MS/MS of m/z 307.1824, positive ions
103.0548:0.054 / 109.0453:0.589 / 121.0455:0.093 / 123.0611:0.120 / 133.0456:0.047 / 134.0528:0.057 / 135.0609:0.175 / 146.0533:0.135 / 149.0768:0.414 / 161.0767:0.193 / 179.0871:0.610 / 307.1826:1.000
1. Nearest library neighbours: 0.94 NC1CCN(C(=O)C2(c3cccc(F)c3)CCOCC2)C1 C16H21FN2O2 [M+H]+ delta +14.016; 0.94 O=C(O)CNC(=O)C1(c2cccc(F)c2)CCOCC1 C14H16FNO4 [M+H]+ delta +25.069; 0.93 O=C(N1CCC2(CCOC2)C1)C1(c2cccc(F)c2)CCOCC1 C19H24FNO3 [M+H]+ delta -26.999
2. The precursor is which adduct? [M+H]+
3. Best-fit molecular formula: C17H23FN2O2
4. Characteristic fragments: 109.0453 = fluorobenzyl
5. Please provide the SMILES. NCC1CCN(C(=O)C2(c3cccc(F)c3)CCOCC2)C1
6. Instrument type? Bruker timsTOF Pro 2
7. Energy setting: stepped 20/40/60 eV
8. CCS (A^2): 168.8
